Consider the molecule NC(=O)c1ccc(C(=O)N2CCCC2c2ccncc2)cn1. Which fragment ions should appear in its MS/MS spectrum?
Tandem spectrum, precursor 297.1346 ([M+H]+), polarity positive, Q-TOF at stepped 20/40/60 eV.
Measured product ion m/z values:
>30% | 130.066 [C9H8N+],132.082 [C9H10N+],297.135 [C16H17N4O2+]
5-30% | 80.050 [C5H6N+],117.058 [C8H7N+],149.035 [C7H5N2O2+],175.087 [C10H11N2O+],252.114 [C15H14N3O+]
Ion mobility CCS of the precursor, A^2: 178.6
